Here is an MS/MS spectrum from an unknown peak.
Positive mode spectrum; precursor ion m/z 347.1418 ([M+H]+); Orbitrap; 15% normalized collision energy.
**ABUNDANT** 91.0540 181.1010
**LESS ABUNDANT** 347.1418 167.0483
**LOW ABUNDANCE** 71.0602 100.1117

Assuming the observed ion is [M+H]+, M is 347.1418 - 1.0073 = 346.1345 Da.
Accurate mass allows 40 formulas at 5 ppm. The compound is C18H22N2O3S (-1.7 ppm, 9 rings plus double bonds).
Identify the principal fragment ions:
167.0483 C4H11N2O3S+, loss of C14H12
91.0540 C7H7+, loss of C11H16N2O3S; benzyl/tropylium
Compound: CN(Cc1ccccc1)C(=O)CN(Cc1ccccc1)S(C)(=O)=O; Formula: C18H22N2O3S
